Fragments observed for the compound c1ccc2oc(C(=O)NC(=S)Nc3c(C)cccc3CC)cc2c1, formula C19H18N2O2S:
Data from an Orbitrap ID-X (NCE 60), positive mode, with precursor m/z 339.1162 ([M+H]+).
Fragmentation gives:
44.0129:6[CH2NO+] 89.0383:7[C7H5+] 91.0539:35[C7H7+] 108.0806:2[C7H10N+] 119.0490:23[C8H7O+] 136.1120:4[C9H14N+] 144.0807:25 145.0283:100[C9H5O2+] 162.0550:15[C9H8NO2+] 176.0529:3[C10H10NS+] 178.0688:3[C10H12NS+] 190.0558:15[C10H10N2S+] 202.0683:4 203.0760:2 217.0794:5 245.0744:29
